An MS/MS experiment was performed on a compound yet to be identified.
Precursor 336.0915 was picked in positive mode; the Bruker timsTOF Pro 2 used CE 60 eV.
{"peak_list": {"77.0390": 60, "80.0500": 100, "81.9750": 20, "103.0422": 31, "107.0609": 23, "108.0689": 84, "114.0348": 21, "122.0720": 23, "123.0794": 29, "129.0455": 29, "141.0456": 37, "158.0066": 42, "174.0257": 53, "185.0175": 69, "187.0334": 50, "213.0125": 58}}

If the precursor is [M+H]+, then M = 336.0915 - 1.0073 = 335.0842 Da.
Q: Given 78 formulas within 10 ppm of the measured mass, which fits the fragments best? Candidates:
C11H12F3N5O4 +0.3 ppm, 92%
C17H13N5OS +0.4 ppm, 100%
C14H14FN5O2S -3.0 ppm, 100%
C15H18N3O2PS -4.5 ppm, 100%
C16H18ClN3OS -5.0 ppm, 100%
Equal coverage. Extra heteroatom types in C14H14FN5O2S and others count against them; C17H13N5OS stands (+0.4 ppm, RDBE 14).
MS2 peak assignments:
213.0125 C11H5N2OS+, loss of C6H9N3
108.0689 C6H8N2+, loss of C11H6N3OS
107.0609 C6H7N2+, loss of C11H7N3OS
77.0390 C6H5+, loss of C11H9N5OS; phenyl
Portions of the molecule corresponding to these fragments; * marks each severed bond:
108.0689 *Cc1cc(C)ncn1
107.0609 *Cc1cc(C)ncn1
77.0390 *c1ccccc1
Our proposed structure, n1cnc(C)cc1Cn1cnc2c(-c3ccccc3)nsc2c1=O, matches the formula C17H13N5OS.
